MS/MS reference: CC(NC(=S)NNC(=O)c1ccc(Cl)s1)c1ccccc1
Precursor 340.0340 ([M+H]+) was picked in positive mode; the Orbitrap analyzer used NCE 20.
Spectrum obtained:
MAJOR, above 30% of base peak	105.0699 [C8H9+]; 176.9885 [C5H6ClN2OS+]
MODERATE, 5-30%	118.9717 [C4H4ClS+]; 144.9511 [C5H2ClOS+]; 218.9451 [C6H4ClN2OS2+]; 235.9716 [C6H7ClN3OS2+]
MINOR, below 5%	59.0240 [CH3N2O+]
